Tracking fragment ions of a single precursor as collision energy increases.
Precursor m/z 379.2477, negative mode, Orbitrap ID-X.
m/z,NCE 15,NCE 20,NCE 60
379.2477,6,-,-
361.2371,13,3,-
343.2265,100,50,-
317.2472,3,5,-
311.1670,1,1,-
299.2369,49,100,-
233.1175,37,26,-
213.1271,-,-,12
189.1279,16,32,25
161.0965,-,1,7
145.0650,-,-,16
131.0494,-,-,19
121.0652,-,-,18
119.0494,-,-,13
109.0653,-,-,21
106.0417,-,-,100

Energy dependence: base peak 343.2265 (C22H31O3-) at low CE -> 106.0417 (C7H6O-) at high CE.
1. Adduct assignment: [M-H]-
2. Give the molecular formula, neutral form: C22H36O5
3. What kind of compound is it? Fatty Acyls / Fatty acids and conjugates
4. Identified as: Limaprost
5. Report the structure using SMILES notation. C(=CC1C(O)CC(=O)C1CCCCC=CC(=O)O)C(O)CC(C)CCCC
